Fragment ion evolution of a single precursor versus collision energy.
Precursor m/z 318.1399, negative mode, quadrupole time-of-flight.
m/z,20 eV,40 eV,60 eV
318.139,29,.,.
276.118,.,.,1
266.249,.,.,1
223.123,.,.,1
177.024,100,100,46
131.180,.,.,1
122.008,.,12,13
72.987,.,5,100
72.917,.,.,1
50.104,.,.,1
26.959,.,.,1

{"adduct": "[M-H]-", "fragments": "177.024 C7H5N4S-", "formula": "C15H21N5OS", "smiles": "CCC(CC)(CC)NC(=O)Nc1nnc(-c2ccccn2)s1"}
